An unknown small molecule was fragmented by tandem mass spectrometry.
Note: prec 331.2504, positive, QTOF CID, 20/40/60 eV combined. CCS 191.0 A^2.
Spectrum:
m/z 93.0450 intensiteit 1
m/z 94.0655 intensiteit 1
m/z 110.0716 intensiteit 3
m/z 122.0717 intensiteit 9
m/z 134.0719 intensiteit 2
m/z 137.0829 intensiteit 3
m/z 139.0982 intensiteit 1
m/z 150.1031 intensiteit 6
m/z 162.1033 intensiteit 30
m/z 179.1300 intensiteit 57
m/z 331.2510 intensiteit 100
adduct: [M+H]+
neutral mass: 330.2420
precursor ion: C19H31N4O+
fragments: 179.1300 C9H15N4+; 162.1033 C9H12N3+; 150.1031 C8H12N3+; 122.0717 C6H8N3+; 110.0716 C5H8N3+
formula: C19H30N4O
rdbe: 7
groups: amide
smiles: c1(C2CC2)nnc(CNC(=O)CC2CCC(C)(C)CC2)n1C1CC1
